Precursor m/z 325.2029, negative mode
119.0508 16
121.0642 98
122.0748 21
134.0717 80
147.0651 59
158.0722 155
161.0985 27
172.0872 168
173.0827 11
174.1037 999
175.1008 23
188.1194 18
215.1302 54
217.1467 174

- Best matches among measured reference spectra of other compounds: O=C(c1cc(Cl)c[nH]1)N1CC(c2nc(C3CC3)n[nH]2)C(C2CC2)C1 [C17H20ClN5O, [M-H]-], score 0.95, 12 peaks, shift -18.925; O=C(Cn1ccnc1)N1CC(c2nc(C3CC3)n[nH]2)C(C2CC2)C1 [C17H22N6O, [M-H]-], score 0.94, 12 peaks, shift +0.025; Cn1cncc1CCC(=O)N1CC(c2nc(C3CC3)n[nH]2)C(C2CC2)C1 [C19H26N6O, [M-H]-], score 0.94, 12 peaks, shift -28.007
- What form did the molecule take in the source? [M-H]-
- Molecular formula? C19H26N4O
- Proposed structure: O=C(C=C1CCCC1)N1CC(c2nc(C3CC3)n[nH]2)C(C2CC2)C1
- Proposed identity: 2-cyclopentylidene-1-[(3R,4R)-3-cyclopropyl-4-(3-cyclopropyl-1H-1,2,4-triazol-5-yl)pyrrolidin-1-yl]ethan-1-one
- MS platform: Bruker timsTOF Pro 2
- Which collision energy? 60 eV
- CCS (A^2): 215.2
